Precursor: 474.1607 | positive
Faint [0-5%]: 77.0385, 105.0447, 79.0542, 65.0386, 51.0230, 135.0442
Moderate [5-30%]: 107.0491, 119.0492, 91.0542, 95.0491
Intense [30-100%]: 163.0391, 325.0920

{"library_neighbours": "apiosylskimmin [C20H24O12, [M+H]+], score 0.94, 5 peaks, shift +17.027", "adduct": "[M+NH4]+", "candidate_formulas": "C20H24O12 (+0.2 ppm), C18H20N10OS2 (+1.3 ppm), C16H24Cl2F6N4 (-3.0 ppm), C13H28Cl2F2N6O3S (-4.4 ppm); 168 CHNOPSFCl formulas within 5 ppm", "formula": "C20H24O12", "fragments": "325.0920 C15H17O8+; 163.0391 C9H7O3+; 119.0492 C8H7O+; 77.0385 C6H5+", "diagnostic_ions": "77.0385 = phenyl", "np_class": "Shikimates and Phenylpropanoids / Coumarins / Simple coumarins", "smiles": "O=c1ccc2ccc(OC3OC(COC4OCC(O)C(O)C4O)C(O)C(O)C3O)cc2o1", "instrument": "Orbitrap ID-X, MSn scans merged into one pseudo-MS2", "collision_energy": "NCE 15/20/40/60 merged"}
